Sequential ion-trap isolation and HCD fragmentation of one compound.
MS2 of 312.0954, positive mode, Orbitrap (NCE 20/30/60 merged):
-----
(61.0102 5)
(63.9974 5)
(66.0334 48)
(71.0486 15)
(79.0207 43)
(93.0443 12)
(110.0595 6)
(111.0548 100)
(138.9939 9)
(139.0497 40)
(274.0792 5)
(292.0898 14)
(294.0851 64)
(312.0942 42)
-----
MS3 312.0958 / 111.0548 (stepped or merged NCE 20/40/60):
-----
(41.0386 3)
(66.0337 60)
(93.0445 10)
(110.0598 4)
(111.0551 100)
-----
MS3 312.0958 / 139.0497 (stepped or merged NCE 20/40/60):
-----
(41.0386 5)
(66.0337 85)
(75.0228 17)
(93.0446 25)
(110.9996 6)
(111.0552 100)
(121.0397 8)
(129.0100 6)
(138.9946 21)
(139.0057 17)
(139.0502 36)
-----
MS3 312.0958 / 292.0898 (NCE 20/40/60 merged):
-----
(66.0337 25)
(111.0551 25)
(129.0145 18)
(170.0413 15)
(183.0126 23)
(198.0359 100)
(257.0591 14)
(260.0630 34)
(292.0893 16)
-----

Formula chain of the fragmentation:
C14H13F3N3O2+, minus FH gives C14H12F2N3O2+
{"adduct": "[M+H]+", "formula": "C14H12F3N3O2", "smiles": "C(=O)(Nc1cc(C(F)(F)F)ccc1OC)c1cncc(C)n1"}
